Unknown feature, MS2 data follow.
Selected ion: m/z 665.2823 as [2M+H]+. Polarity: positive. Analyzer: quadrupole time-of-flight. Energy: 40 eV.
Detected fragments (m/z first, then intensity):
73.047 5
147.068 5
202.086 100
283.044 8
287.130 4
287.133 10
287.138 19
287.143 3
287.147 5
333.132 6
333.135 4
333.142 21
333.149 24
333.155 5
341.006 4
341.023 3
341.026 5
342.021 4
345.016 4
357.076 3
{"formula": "C17H20N2O5", "rdbe": "9", "smiles": "O=C(c1cccc(CN2CCCC2=O)c1)N1CCOCC1C(=O)O", "name": "4-{3-[(2-oxopyrrolidin-1-yl)methyl]benzoyl}morpholine-3-carboxylic acid"}
